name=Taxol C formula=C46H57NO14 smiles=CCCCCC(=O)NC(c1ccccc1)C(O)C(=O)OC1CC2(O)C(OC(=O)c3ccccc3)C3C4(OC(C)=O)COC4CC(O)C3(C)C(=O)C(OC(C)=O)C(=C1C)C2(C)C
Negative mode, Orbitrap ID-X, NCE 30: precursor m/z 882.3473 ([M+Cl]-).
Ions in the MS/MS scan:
121.029	100
278.138	28
329.065	27
330.069	19
314.043	11
